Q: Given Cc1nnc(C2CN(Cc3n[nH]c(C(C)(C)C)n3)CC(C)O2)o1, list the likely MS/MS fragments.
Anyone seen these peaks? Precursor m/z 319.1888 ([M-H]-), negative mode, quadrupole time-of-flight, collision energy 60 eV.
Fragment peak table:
(81.0329, 3)
(81.0457, 8)
(83.0253, 3)
(94.0661, 40)
(98.0610, 3)
(122.0729, 43)
(123.0807, 16)
(124.0890, 3)
(125.0719, 8)
(137.0961, 100)
(149.0831, 7)
(151.0988, 4)
(173.0825, 2)
(175.0985, 3)
(189.1153, 3)
(191.0936, 3)
Ion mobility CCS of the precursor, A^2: 184.2
